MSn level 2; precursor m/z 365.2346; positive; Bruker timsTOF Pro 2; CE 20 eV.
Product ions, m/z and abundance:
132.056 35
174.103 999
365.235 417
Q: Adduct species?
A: [M+H]+
Q: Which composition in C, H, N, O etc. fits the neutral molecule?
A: C22H28N4O
Q: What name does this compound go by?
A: 4-(benzyloxy)-1-{[1-(propan-2-yl)-1H-pyrazolo[3,4-b]pyridin-5-yl]methyl}piperidine
Q: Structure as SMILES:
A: CC(C)n1ncc2cc(CN3CCC(OCc4ccccc4)CC3)cnc21
